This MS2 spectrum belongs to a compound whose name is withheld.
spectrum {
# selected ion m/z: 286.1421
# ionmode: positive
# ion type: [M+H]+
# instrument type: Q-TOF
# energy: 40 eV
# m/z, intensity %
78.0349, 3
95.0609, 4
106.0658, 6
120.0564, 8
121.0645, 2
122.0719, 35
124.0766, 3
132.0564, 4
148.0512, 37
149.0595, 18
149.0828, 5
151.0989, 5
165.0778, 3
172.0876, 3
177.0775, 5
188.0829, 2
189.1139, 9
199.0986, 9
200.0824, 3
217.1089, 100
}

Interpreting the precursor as [M+H]+ gives M = 286.1421 - 1.0073, i.e. 285.1348 Da.
Accurate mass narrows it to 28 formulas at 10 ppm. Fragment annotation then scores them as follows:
C10H16FN7O2 -0.4 ppm, 100%
C13H15N7O +3.6 ppm, 100%
C17H19NO3 -5.9 ppm, 98%
Tie-break: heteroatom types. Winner C13H15N7O (+3.6 ppm, RDBE 10); runner-up C10H16FN7O2 needs more element kinds.
Reading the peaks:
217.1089 C11H13N4O+, loss of C2H3N3
199.0986 C11H11N4+, loss of C2H5N3O
189.1139 C10H13N4+, loss of C3H3N3O
177.0775 C8H9N4O+, loss of C5H7N3
148.0512 C7H6N3O+, loss of C6H10N4
122.0719 C6H8N3+, loss of C7H8N4O
120.0564 C6H6N3+, loss of C7H10N4O
Substructure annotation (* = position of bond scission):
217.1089 *C1CCCN1Cc1cc(=O)n2nccc2[nH]1
177.0775 *CN(*)Cc1cc(=O)n2nccc2[nH]1
148.0512 *Cc1cc(=O)n2nccc2[nH]1
122.0719 *CCCC(*)c1ncn[nH]1
Formula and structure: C13H15N7O; c1(=O)cc(CN2CCCC2c2ncn[nH]2)[nH]c2ccnn12
